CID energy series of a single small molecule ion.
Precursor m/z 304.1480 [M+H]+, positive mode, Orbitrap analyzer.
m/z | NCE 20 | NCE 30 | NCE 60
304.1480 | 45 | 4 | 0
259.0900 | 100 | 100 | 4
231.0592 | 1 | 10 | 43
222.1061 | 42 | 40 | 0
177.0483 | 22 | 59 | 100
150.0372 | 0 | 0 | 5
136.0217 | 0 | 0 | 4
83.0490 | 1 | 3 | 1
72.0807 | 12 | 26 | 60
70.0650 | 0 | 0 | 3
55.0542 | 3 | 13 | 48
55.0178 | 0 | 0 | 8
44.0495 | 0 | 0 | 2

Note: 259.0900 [C14H15N2OS+] is the top peak at low CE, replaced by 177.0483 [C9H9N2S+] once the energy is high.
fragments	259.0900 C14H15N2OS+; 231.0592 C12H11N2OS+; 222.1061 C11H16N3S+; 177.0483 C9H9N2S+; 72.0807 C4H10N+; 55.0542 C4H7+
formula	C16H21N3OS
smiles	CN(C)CCN(C(=O)C1CCC1)c1nc2ccccc2s1
